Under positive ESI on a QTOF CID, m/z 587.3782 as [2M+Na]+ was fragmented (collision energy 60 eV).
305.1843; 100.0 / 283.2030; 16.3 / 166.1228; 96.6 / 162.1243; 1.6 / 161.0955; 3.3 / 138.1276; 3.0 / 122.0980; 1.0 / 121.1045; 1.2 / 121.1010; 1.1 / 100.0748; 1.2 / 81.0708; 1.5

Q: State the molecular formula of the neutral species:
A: C15H26N2O3
Q: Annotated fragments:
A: 305.1843 C15H26N2NaO3+; 166.1228 C10H16NO+
Q: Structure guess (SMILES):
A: O=C(NCC1COCCO1)N1CCCC1C1CCCC1
